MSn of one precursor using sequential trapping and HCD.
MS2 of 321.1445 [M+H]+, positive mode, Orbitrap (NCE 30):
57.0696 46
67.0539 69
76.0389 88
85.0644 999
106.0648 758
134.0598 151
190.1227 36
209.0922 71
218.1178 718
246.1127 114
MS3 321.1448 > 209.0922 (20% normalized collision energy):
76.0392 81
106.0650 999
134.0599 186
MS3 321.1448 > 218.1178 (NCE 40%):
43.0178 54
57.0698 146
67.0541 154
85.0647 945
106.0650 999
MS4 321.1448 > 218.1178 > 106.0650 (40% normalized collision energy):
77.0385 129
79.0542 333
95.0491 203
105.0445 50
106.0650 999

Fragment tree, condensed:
C16H21N2O5+ -(C6H8O2)-> C10H13N2O3+
C16H21N2O5+ -(C3H5NO3)-> C13H16NO2+ -(C6H8O2)-> C7H8N+
1. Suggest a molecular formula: C16H20N2O5
2. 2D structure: O=C(O)CNC(=O)Cc1ccc(NC(=O)C2CCCCO2)cc1
